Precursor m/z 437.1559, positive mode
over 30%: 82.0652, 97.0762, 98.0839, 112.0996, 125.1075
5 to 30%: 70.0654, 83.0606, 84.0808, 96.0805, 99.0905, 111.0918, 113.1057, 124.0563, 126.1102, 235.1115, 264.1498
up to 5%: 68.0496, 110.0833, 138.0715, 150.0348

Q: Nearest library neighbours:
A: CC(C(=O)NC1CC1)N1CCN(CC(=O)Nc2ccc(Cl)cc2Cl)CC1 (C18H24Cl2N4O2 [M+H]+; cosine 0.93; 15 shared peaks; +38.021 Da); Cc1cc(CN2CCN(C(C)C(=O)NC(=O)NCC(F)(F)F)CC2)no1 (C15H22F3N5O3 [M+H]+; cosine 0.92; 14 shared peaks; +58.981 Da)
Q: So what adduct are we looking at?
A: [M+H]+
Q: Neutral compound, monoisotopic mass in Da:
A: 436.1478
Q: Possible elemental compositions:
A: C21H23ClF2N4O2 (+2.0 ppm), C20H31F2O2PS2 (+3.5 ppm), C15H22F2N6O7 (-7.3 ppm), C19H31Cl2N2O3P (+8.5 ppm); 229 CHNOPSFCl formulas within 10 ppm
Q: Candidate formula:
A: C21H23ClF2N4O2
Q: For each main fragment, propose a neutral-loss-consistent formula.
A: 125.1075 C7H13N2+, 112.0996 C6H12N2+, 111.0918 C6H11N2+, 98.0839 C5H10N2+, 97.0762 C5H9N2+, 83.0606 C4H7N2+, 82.0652 C5H8N+, 70.0654 C4H8N+
Q: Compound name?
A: N-(2-chloro-4-fluorophenyl)-2-(4-{[(3-fluorophenyl)carbamoyl]methyl}piperazin-1-yl)propanamide
Q: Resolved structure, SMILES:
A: c1ccc(F)cc1NC(=O)CN1CCN(C(C)C(=O)Nc2ccc(F)cc2Cl)CC1
Q: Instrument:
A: Bruker timsTOF Pro 2
Q: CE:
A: 60 eV
Q: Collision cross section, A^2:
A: 207.5
